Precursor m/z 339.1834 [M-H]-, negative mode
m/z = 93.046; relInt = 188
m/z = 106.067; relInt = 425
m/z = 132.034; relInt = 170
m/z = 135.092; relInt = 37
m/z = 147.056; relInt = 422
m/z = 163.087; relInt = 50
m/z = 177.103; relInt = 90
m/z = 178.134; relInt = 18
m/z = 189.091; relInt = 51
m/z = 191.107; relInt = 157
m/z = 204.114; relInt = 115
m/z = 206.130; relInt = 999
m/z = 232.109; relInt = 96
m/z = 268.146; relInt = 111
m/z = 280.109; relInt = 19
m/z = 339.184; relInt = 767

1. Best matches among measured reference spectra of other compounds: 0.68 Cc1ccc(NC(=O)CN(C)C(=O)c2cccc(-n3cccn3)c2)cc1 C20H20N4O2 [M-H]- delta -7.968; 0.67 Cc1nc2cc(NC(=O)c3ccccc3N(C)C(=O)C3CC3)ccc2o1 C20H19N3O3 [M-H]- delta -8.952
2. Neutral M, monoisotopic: 340.1899
3. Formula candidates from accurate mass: C19H24N4O2 (+2.2 ppm), C18H29ClN2O2 (-3.2 ppm), C12H29N4O5P (+9.2 ppm); 37 CHNOPSFCl formulas within 10 ppm
4. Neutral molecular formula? C19H24N4O2
5. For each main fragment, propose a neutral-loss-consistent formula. 206.130 C11H16N3O-; 147.056 C8H7N2O-; 132.034 C7H4N2O-; 106.067 C7H8N-; 93.046 C5H5N2-
6. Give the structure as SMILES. Cc1ccc(NC(=O)CN(C)C(=O)c2cccnc2NC(C)C)cc1
7. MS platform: Bruker timsTOF Pro 2
8. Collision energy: stepped 20/40/60 eV
9. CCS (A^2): 187.0
